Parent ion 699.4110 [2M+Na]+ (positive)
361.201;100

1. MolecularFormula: C20H26N4O
2. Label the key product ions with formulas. 361.201 C20H26N4NaO+
3. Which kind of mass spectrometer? Bruker timsTOF Pro 2
4. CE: 20/40/60 eV combined
5. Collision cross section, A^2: 278.8
